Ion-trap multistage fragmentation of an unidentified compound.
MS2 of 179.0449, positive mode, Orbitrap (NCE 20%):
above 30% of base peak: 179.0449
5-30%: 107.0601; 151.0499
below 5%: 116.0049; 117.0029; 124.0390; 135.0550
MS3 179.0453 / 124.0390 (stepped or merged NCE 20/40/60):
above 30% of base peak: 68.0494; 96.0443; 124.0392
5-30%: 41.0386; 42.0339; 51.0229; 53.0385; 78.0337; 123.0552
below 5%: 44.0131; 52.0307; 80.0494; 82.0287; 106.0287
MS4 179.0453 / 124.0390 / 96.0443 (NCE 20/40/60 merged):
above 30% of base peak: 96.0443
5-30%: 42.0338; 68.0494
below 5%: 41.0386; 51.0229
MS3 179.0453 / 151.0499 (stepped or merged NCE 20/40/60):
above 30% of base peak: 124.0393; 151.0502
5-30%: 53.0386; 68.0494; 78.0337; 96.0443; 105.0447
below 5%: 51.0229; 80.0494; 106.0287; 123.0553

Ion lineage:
C8H7N2O3+, minus C2HNO gives C6H6NO2+, minus CO gives C5H6NO+
C8H7N2O3+, minus CO gives C7H7N2O2+
Fragmented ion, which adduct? [M+H]+. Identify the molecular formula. C8H6N2O3. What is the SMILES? c12ccc(C(=O)O)cc1c(=O)[nH][nH]2.
